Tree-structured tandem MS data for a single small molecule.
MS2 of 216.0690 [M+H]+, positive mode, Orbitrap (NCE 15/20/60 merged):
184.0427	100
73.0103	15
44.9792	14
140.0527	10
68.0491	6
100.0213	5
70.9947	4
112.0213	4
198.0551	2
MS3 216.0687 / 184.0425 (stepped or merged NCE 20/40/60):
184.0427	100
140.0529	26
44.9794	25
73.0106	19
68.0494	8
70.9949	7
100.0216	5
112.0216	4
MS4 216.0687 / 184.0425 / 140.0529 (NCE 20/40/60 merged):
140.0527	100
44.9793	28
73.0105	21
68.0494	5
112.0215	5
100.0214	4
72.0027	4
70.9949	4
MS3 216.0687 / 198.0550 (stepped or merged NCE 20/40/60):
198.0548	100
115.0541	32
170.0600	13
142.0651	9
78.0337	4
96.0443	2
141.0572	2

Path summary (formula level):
C9H14NO3S+, minus CH4O gives C8H10NO2S+, minus CO2 gives C7H10NS+
Question: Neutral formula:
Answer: C9H13NO3S
Question: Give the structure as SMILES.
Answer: COC(C)(C)c1nc(C)c(C(=O)O)s1
